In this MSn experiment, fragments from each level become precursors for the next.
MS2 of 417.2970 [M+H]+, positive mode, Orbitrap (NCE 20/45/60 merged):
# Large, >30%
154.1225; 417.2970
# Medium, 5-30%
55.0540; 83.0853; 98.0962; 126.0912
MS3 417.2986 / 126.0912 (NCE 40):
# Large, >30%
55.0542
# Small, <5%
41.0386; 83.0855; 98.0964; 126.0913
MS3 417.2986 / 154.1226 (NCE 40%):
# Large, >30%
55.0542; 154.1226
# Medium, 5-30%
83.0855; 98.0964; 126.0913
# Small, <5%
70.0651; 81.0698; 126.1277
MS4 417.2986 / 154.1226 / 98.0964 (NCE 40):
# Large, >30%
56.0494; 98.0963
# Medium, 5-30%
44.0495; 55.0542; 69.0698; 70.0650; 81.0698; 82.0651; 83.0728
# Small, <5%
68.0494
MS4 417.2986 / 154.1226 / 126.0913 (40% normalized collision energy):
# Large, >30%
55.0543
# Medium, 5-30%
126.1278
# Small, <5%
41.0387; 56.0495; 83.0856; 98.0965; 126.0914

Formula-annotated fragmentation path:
C22H37N6O2+, minus C15H25N5O gives C7H12NO+
C22H37N6O2+, minus C13H21N5O gives C9H16NO+, minus C3H4O gives C6H12N+
C22H37N6O2+, minus C13H21N5O gives C9H16NO+, minus C2H4 gives C7H12NO+
FORMULA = C22H36N6O2
SMILES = NC(=O)C1CCN(c2nnc(C3CCCC3)n2CCC(=O)N2CCCCCC2)CC1
